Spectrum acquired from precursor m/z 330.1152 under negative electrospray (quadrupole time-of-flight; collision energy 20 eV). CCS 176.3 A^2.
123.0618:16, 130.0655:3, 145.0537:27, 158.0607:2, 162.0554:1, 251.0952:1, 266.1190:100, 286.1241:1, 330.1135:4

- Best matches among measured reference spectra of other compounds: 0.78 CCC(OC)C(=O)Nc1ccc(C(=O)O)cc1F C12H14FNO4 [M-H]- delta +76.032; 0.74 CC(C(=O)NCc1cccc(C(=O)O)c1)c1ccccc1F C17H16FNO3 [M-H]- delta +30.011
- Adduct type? [M-H]-
- Formula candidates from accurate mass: C18H18FNO4 (+1.5 ppm), C10H25N3O5S2 (-3.3 ppm), C8H19F2N7O3S (-4.0 ppm), C12H20F3NO6 (-5.4 ppm), C16H26ClNS2 (+8.9 ppm); 58 CHNOPSFCl formulas within 10 ppm
- Which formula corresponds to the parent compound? C18H18FNO4
- Assign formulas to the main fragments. 266.1190 C17H16NO2-; 145.0537 C9H7NO-; 123.0618 C8H8F-
- Structure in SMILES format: COc1cc(CNC(=O)C(C)c2ccccc2F)ccc1C(=O)O
- Name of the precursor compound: 4-{[2-(2-fluorophenyl)propanamido]methyl}-2-methoxybenzoic acid
